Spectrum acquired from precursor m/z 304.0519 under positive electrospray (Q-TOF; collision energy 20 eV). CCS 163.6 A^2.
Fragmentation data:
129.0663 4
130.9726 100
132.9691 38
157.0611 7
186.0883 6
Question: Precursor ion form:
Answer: [M+H]+
Question: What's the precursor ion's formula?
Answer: C11H15ClN3O3S+
Question: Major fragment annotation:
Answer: 186.0883 C7H12N3O3+, 157.0611 C6H9N2O3+, 130.9726 C5H4ClS+, 129.0663 C5H9N2O2+
Question: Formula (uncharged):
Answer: C11H14ClN3O3S
Question: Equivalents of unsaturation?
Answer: 6
Question: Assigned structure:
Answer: NC(=O)C1CN(C(=O)NCc2ccc(Cl)s2)CCO1
